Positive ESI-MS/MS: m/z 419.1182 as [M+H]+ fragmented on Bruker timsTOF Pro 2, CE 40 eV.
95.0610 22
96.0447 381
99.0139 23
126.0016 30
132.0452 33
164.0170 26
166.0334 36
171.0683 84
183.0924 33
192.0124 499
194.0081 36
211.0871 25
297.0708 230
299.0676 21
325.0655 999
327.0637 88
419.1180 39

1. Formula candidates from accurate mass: C22H18N4O3S (+2.3 ppm), C14H28ClN2O6PS (+3.6 ppm), C29H19ClO (-3.6 ppm), C14H22N6O5S2 (+3.9 ppm), C12H22N2O14 (+9.1 ppm); 229 CHNOPSFCl formulas within 10 ppm
2. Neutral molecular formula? C22H18N4O3S
3. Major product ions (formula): 325.0655 C17H13N2O3S+, 297.0708 C16H13N2O2S+, 192.0124 C9H6NO2S+, 183.0924 C12H11N2+, 166.0334 C8H8NOS+, 132.0452 C8H6NO+, 96.0447 C5H6NO+
4. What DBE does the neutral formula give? 16
5. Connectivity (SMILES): N(C(=O)c1ccc(CNC(=O)c2coc(-c3csc(C)n3)c2)cc1)c1ccncc1
